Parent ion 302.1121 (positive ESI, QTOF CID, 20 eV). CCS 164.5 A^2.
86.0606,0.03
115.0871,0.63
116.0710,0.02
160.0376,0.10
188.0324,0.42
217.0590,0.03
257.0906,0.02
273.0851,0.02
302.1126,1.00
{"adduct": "[M+H]+", "neutral_mass": "301.1038", "formula": "C13H14F3N3O2", "fragments": "188.0324 C8H5F3NO+; 160.0376 C7H5F3N+; 115.0871 C5H11N2O+", "rdbe": "7", "groups": "amide; pyridine; trifluoromethyl", "smiles": "C1N(C(=O)Cc2cccc(C(F)(F)F)n2)CC1(C)C(N)=O"}
